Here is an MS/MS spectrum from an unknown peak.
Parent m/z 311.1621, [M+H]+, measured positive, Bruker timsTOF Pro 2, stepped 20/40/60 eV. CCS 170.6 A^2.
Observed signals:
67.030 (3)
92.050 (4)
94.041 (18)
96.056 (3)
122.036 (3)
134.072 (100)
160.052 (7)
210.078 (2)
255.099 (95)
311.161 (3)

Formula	C16H18N6O
Smiles	CC(C)(C)n1c(NC(=O)c2nccnc2N)nc2ccccc21
Name	3-amino-N-(1-tert-butyl-1H-1,3-benzodiazol-2-yl)pyrazine-2-carboxamide
